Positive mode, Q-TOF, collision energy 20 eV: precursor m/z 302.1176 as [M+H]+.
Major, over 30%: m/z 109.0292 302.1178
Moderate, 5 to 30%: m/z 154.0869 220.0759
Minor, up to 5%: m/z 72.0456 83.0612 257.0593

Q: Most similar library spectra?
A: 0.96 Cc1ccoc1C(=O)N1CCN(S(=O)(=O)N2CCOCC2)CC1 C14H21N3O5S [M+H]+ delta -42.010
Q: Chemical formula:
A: C12H19N3O4S
Q: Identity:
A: N,N-dimethyl-4-(3-methylfuran-2-carbonyl)piperazine-1-sulfonamide
Q: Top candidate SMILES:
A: Cc1ccoc1C(=O)N1CCN(S(=O)(=O)N(C)C)CC1
